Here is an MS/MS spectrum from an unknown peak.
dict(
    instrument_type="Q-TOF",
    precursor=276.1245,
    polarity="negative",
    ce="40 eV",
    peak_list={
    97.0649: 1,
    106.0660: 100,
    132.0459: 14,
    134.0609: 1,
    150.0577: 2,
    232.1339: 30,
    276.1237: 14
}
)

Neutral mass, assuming [M-H]-: 276.1245 + 1.0073 = 277.1318 Da.
Exam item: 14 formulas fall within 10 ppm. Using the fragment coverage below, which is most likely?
C8H19N7O2S -1.1 ppm, 91%
C15H19NO4 +1.3 ppm, 100%
C9H20N5O3P +5.1 ppm, 91%
Top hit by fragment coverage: C15H19NO4 [+1.3 ppm, RDBE 7]
Can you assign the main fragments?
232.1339 C14H18NO2-, loss of carbon dioxide (CO2)
132.0459 C8H6NO-, loss of C7H12O3
106.0660 C7H8N-, loss of C8H10O4
Product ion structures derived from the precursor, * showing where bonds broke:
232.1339 *c1ccc(NC(=O)C2(C)CCOCC2)cc1C
106.0660 *Nc1ccc(*)c(C)c1
Compound: C1CC(C)(C(=O)Nc2ccc(C(=O)O)c(C)c2)CCO1; Formula: C15H19NO4
